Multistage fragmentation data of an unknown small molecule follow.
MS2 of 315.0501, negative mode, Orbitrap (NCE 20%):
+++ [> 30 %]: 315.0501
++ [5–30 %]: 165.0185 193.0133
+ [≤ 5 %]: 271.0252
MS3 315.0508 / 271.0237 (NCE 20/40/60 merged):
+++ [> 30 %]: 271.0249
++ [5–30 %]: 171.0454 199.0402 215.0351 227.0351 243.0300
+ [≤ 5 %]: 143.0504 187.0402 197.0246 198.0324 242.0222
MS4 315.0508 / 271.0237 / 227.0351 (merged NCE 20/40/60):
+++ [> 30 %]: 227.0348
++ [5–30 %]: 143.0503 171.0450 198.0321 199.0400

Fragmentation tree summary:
C16H11O7-, minus C2H4O gives C14H7O6-, minus CO2 gives C13H7O4-
adduct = [M-H]-
formula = C16H12O7
class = Phenylpropanoids and polyketides / Flavonoids
smiles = COc1cc(O)cc2oc(-c3ccc(O)c(O)c3)c(O)c(=O)c12
name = Azaleatin
reported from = Rhododendron luteum, Rhododendron dauricum and others
